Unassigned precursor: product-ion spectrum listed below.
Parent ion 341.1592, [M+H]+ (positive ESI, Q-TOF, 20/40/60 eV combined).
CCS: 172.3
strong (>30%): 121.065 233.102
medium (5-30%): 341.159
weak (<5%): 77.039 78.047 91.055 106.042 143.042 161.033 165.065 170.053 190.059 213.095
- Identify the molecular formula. C16H19F3N4O
- Which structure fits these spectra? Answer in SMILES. CN(C)c1cc(C(F)(F)F)nc(N(C)Cc2ccc(OC)cc2)n1
